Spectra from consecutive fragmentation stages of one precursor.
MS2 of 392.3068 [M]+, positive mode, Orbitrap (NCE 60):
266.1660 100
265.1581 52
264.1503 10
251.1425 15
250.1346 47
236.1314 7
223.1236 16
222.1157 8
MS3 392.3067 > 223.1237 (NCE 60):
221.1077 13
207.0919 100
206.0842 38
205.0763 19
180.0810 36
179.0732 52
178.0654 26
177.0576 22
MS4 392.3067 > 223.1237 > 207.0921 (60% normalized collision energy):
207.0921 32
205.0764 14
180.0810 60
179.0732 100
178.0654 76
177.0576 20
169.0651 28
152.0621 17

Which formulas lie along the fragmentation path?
C26H38N3+ -(C11H23N)-> C15H15N2+ -(CH4)-> C14H11N2+
{"formula": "C26H38N3+", "class": "Organoheterocyclic compounds > Quinolines and derivatives > Benzoquinolines", "smiles": "CCCCCCCCC[n+]1c2cc(N(C)C)ccc2cc2ccc(N(C)C)cc21"}
